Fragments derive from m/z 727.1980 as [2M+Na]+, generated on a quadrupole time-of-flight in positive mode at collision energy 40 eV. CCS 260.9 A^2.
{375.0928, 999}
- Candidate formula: C17H15F3N2O3
